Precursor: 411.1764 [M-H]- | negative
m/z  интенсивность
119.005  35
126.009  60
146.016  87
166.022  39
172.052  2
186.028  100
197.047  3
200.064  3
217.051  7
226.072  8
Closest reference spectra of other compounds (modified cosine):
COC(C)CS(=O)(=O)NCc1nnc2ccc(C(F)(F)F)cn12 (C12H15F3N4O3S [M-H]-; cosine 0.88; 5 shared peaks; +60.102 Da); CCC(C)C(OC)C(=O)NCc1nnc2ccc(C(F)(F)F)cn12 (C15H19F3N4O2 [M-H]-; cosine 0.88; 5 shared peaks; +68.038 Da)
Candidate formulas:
C13H29N6O7P (+0.3 ppm), C18H23F3N6O2 (+0.5 ppm), C12H29Cl2F3N8 (-1.8 ppm); 124 CHNOPSFCl formulas within 10 ppm
Formula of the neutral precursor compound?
C18H23F3N6O2
Fragment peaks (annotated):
226.072 C11H8N5O-; 186.028 C7H3F3N3-; 166.022 C7H2F2N3-; 146.016 C7HFN3-
What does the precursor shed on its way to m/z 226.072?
C7H14F3NO
RDB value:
9
Molecular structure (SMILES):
n1nc2ccc(C(F)(F)F)cn2c1CNC(=O)CCNC(=O)NC1CCCCC1
Which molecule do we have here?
3-[(cyclohexylcarbamoyl)amino]-N-{[6-(trifluoromethyl)-[1,2,4]triazolo[4,3-a]pyridin-3-yl]methyl}propanamide
Which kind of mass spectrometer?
Bruker timsTOF Pro 2
Collision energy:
60 eV
CCS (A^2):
191.7
